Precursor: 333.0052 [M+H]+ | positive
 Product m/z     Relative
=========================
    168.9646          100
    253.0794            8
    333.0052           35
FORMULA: C15H13BrN2S
PRECURSOR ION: C15H14BrN2S+
FRAGMENTS: 253.0794 C15H13N2S+; 168.9646 C7H6Br+
SMILES: Cc1ccc2nc(SCc3ccc(Br)cc3)[nH]c2c1
NAME: 2-[(4-bromobenzyl)sulfanyl]-5-methyl-1H-benzimidazole
INSTRUMENT: Orbitrap ID-X
COLLISION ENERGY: NCE 20
